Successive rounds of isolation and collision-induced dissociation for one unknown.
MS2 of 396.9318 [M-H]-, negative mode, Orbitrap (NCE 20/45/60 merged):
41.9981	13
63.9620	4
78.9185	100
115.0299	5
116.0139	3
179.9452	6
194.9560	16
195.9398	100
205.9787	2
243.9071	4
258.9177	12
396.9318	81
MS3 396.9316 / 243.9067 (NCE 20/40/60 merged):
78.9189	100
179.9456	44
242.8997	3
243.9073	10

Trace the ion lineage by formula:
C14H10BrN2O3S2-, minus C7H7NOS gives C7H3BrNO2S-
- Neutral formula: C14H11BrN2O3S2
- 2D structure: Cc1sccc1CC(=O)NS(=O)(=O)c1cc(Br)cc(C#N)c1
